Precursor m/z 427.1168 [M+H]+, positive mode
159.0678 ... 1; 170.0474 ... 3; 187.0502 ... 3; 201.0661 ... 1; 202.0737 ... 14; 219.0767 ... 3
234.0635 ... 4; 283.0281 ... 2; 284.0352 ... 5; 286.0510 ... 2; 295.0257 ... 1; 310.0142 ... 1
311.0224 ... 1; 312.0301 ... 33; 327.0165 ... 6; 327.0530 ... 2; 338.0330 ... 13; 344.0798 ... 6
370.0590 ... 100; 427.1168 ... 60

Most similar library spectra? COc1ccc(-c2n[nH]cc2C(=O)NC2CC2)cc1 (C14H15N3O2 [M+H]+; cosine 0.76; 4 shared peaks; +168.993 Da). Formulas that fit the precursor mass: C21H19ClN4O4 (+0.1 ppm), C12H21F3N2O11 (-0.5 ppm), C15H28ClN4O2PS2 (+3.6 ppm), C20H22ClF2N2O2P (+4.6 ppm); 136 CHNOPSFCl formulas within 5 ppm. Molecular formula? C21H19ClN4O4. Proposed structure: O(c1ccc(NC(=O)NC2CC2)c(Cl)c1)c1ccnc2cc(OC)c(C(N)=O)cc12. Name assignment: Lenvatinib. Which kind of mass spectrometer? Orbitrap ID-X. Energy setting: merged NCE 20/45/60.
